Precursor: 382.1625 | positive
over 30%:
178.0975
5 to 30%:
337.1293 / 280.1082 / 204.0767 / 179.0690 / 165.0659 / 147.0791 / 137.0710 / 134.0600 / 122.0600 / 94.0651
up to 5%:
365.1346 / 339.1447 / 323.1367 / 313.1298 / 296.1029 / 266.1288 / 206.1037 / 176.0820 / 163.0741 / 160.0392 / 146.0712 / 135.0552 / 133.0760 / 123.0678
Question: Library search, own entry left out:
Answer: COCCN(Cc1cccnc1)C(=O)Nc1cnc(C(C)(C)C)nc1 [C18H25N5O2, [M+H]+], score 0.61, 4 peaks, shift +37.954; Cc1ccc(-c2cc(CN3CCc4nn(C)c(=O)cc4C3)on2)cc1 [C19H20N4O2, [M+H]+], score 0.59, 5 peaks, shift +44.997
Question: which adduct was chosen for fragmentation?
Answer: [M+H]+
Question: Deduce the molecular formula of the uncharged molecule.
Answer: C18H19N7O3
Question: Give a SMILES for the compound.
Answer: COc1ccc(NC(=O)NCc2cccc(C(N)=O)c2)cc1-n1nnnc1C
Question: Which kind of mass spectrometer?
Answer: Orbitrap ID-X
Question: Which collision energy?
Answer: NCE 20
